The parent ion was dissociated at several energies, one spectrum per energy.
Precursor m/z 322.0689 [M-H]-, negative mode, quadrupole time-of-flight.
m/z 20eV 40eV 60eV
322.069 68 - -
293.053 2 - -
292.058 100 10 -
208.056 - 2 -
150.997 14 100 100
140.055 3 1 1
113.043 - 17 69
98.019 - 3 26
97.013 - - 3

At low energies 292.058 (C13H14N3OS2-) dominates the spectrum; 150.997 (C6H3N2OS-) does so at high energies.
Question: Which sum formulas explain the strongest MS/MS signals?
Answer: 292.058 C13H14N3OS2-; 150.997 C6H3N2OS-
Question: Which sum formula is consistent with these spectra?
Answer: C14H17N3O2S2
Question: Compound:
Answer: 4-tert-butyl-N-{4H,6H,7H-pyrano[4,3-d][1,3]thiazol-2-yl}-1,3-thiazole-5-carboxamide
Question: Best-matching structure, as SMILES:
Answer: CC(C)(C)c1ncsc1C(=O)Nc1nc2c(s1)COCC2
